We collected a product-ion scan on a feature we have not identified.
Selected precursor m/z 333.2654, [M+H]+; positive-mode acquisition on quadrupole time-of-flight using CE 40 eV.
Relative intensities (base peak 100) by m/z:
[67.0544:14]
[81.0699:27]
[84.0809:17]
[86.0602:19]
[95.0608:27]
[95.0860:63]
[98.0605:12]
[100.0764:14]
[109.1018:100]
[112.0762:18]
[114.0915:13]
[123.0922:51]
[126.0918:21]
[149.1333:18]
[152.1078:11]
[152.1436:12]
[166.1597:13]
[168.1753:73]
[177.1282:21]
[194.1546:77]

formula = C19H32N4O
smiles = CC(Cc1cnn(C)c1)NC(=O)N1CCCC2(CCCCC2)CC1
